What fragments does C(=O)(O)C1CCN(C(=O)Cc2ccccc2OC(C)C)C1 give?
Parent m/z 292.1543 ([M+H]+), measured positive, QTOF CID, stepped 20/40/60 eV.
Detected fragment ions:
{"mz": 70.067, "i": 2} "C4H8N+"
{"mz": 77.040, "i": 13} "C6H5+"
{"mz": 79.056, "i": 10} "C6H7+"
{"mz": 98.061, "i": 20} "C5H8NO+"
{"mz": 107.050, "i": 47} "C7H7O+"
{"mz": 116.072, "i": 41} "C5H10NO2+"
{"mz": 135.045, "i": 8} "C8H7O2+"
{"mz": 250.109, "i": 100} "C13H16NO4+"
{"mz": 292.155, "i": 12} "C16H22NO4+"
